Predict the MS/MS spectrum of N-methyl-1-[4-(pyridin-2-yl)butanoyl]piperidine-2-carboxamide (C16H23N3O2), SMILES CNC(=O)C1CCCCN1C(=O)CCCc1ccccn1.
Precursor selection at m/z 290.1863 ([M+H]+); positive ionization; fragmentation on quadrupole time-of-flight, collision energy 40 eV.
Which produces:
large (over 30%): m/z 120.081 [C8H10N+] 148.076 [C9H10NO+]
medium (5 to 30%): m/z 92.050 [C6H6N+]
small (up to 5%): m/z 84.081 [C5H10N+] 122.097 [C8H12N+] 166.087 [C9H12NO2+]
CCS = 166.8
